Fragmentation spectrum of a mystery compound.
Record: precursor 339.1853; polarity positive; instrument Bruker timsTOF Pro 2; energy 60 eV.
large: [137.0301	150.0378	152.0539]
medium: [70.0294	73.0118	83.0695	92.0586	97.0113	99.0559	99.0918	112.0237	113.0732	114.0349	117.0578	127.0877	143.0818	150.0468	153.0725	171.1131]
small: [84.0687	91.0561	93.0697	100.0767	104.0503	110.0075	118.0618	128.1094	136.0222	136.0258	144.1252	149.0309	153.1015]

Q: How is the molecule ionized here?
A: [M+H]+
Q: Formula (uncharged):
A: C16H26N4O2S
Q: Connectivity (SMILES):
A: Cc1cnc(C(NC(=O)NCCN2CCCOCC2)C2CC2)s1
